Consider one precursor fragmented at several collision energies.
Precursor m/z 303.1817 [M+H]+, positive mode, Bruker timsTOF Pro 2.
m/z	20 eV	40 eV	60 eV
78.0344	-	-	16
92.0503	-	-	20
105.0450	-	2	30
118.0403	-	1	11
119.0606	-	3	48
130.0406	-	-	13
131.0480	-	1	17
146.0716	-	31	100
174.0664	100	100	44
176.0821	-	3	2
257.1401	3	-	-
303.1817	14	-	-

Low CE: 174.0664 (C9H8N3O+) most intense. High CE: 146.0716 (C8H8N3+) most intense.
Peak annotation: 174.0664 C9H8N3O+; 146.0716 C8H8N3+; 130.0406 C7H4N3+; 92.0503 C6H6N+; 78.0344 C5H4N+. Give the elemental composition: C16H22N4O2. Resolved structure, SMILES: CCOC1CCN(C(=O)c2cnc3c(c2)c(C)nn3C)CC1.
